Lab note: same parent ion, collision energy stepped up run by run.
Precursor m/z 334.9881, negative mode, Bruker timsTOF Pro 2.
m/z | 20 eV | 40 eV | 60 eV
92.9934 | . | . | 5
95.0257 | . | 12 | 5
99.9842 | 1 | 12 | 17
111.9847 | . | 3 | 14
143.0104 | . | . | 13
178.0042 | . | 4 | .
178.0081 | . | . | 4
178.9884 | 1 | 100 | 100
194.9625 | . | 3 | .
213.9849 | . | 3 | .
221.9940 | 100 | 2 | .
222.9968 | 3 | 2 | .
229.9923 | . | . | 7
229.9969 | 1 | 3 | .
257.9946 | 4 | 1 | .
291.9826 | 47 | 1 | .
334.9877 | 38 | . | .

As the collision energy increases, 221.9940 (C8H4ClF3NO-) gives way to 178.9884 (C7H3ClF3-) as the dominant ion.
Q: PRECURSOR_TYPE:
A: [M-H]-
Q: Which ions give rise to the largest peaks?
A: 221.9940 C8H4ClF3NO-; 178.9884 C7H3ClF3-; 111.9847 C4H2NOS-
Q: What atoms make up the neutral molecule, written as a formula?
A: C12H8ClF3N2O2S
Q: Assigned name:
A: 4-chloro-N-[(2-oxo-2,3-dihydro-1,3-thiazol-4-yl)methyl]-2-(trifluoromethyl)benzamide
Q: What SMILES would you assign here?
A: O=C(NCc1csc(=O)[nH]1)c1ccc(Cl)cc1C(F)(F)F
